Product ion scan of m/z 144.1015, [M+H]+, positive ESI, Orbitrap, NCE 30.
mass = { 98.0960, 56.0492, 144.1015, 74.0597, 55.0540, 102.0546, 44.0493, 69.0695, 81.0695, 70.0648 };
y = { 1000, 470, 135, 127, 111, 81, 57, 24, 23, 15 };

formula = C7H13NO2
groups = carboxylic acid; tertiary amine
smiles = O=C(O)C(C)N1CC(C)C1
